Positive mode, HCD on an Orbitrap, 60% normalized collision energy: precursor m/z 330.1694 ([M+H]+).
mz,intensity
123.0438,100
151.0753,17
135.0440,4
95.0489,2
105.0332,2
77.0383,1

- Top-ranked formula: C19H23NO4
- Composition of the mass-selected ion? C19H24NO4+
- Give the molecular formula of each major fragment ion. 151.0753 C9H11O2+, 135.0440 C8H7O2+, 123.0438 C7H7O2+
- Structure, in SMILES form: CCOc1ccc(CNCc2ccc3c(c2)OCO3)cc1OCC
- So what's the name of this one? 1-(1,3-benzodioxol-5-yl)-N-(3,4-diethoxybenzyl)methanamine
